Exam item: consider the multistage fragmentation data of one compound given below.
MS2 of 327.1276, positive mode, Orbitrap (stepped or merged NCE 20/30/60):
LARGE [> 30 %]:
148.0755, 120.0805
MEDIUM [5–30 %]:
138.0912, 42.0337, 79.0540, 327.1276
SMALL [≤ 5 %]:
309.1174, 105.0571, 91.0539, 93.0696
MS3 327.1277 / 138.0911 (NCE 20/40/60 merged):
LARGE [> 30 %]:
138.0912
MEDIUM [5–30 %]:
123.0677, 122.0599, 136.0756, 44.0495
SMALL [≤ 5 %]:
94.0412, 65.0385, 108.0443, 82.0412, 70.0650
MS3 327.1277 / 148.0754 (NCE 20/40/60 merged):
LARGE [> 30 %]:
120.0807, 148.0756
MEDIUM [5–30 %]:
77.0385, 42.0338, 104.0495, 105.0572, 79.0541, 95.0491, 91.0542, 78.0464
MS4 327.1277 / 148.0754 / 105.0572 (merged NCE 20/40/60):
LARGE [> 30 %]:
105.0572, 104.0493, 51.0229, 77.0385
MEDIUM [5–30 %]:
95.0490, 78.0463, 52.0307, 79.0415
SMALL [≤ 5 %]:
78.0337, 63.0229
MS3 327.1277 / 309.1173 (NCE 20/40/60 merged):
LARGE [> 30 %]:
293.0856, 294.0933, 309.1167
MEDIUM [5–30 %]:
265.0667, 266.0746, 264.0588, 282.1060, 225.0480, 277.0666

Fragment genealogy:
C17H19N4OS+, minus C8H9N3S gives C9H10NO+, minus C2H3O gives C7H7N+
C17H19N4OS+, minus H2O gives C17H17N4S+
{"adduct": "[M+H]+", "formula": "C17H18N4OS", "smiles": "Cc1sc(-c2ccn[nH]2)cc1NC(=O)c1cccc(N(C)C)c1", "name": "3-(DIMETHYLAMINO)-N-[2-METHYL-5-(1H-PYRAZOL-5-YL)THIOPHEN-3-YL]BENZAMIDE"}
